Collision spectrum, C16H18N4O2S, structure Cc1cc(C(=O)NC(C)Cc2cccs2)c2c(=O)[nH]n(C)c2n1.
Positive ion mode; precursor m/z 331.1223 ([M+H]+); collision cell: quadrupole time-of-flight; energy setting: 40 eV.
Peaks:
91.055 5 / 97.011 100 C5H5S+ / 99.007 5 / 106.053 3 / 107.061 7 / 125.042 54 C7H9S+ / 127.039 2 / 134.072 12 C7H8N3+ / 162.067 50 C8H8N3O+ / 189.078 21 C9H9N4O+ / 190.062 78 C9H8N3O2+ / 207.089 6 C9H11N4O2+ / 208.073 2 / 215.094 12 C11H11N4O+ / 233.103 9 C11H13N4O2+
Ion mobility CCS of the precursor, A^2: 176.7
